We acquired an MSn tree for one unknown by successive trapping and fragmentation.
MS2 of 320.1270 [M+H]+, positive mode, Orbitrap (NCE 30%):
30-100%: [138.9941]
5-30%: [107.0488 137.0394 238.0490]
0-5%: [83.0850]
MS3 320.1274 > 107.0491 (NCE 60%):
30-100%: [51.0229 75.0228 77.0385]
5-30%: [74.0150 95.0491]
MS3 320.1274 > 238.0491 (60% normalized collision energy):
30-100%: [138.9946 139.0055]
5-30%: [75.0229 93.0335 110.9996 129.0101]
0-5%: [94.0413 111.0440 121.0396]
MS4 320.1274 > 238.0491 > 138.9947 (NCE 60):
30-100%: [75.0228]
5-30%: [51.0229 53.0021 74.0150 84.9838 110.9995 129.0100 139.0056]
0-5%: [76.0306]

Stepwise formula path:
C15H19ClN5O+ -(C8H12ClN5)-> C7H7O+
C15H19ClN5O+ -(C6H10)-> C9H9ClN5O+ -(C2H5N5)-> C7H4ClO+
1. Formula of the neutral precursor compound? C15H18ClN5O
2. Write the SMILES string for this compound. O=C(NCc1nnnn1C1CCCCC1)c1ccccc1Cl
